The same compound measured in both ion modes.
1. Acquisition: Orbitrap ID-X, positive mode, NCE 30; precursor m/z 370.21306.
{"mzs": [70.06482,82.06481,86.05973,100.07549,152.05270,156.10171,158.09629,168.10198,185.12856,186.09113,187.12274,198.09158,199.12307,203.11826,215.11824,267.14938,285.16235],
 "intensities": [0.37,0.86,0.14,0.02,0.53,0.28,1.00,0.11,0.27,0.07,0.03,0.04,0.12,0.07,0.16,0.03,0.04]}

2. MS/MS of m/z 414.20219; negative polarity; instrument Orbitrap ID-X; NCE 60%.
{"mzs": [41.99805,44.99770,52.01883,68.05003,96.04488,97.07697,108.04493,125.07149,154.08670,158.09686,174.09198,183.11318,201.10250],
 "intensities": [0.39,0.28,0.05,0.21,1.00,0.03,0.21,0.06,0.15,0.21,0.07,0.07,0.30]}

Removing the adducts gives 369.2058 from 370.21306 as [M+H]+; 369.2040 from 414.20219 as [M+HCOO]-.
Question: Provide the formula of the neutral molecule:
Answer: C21H27N3O3
Question: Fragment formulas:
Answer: from the [M+H]+ precursor, 185.12856 C9H17N2O2+; 158.09629 C11H12N+; 156.10171 C8H14NO2+; 82.06481 C5H8N+; 70.06482 C4H8N+
Question: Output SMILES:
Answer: C1CC2(CCN1C(=O)Cc1c[nH]c3c(CC)cccc13)NC(=O)C(CC)O2
